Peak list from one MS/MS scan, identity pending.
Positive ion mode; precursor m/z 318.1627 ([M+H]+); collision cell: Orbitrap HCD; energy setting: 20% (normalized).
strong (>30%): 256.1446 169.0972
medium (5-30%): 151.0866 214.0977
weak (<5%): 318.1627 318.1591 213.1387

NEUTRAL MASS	317.1562
PRECURSOR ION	C17H24N3OS+
FRAGMENTS	256.1446 C15H18N3O+, 214.0977 C12H12N3O+, 151.0866 C8H11N2O+
FORMULA	C17H23N3OS
RDBE	8
GROUPS	amide; thioether; benzene ring; pyrazole
SMILES	CCSCc1cccc(NC(=O)c2cc(C(C)C)n(C)n2)c1
